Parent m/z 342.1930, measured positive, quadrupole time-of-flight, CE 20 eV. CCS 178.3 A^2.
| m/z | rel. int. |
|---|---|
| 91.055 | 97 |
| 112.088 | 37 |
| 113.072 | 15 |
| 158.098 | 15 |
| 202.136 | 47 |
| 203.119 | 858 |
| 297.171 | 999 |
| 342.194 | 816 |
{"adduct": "[M+H]+", "formula": "C18H23N5O2", "fragments": "297.171 C17H21N4O+, 203.119 C12H15N2O+, 202.136 C12H16N3+, 112.088 C5H10N3+, 91.055 C7H7+", "diagnostic_ions": "91.055 = benzyl/tropylium", "smiles": "CCn1nccc1NC(=O)C1CCC(C(N)=O)N1Cc1ccccc1"}
